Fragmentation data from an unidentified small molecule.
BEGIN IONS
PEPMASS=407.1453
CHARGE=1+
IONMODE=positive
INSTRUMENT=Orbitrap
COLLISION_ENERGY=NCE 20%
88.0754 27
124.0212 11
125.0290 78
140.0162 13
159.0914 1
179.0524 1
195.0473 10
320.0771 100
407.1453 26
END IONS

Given [M+H]+, one obtains M = 407.1453 - 1.0073 = 406.1380 Da.
Accurate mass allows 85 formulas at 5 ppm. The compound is C20H26N2O3S2 (-1.1 ppm, 9 rings plus double bonds).
Product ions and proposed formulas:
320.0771 C16H18NO2S2+, loss of morpholine (C4H9NO)
195.0473 C10H11O2S+, loss of C10H16N2OS
140.0162 C6H6NOS+, loss of C14H21NO2S
125.0290 C6H7NS+, loss of C14H20NO3S
124.0212 C6H6NS+, loss of C14H21NO3S
88.0754 C4H10NO+, loss of C16H17NO2S2
Observed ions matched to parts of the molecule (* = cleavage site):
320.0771 *C(CNS(=O)(=O)c1ccc2c(c1)CCCC2)c1cccs1
195.0473 *S(=O)(=O)c1ccc2c(c1)CCCC2
125.0290 *NCC(*)c1cccs1
124.0212 *NCC(*)c1cccs1
So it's O=S(=O)(NCC(c1cccs1)N1CCOCC1)c1ccc2c(c1)CCCC2, which fits C20H26N2O3S2.
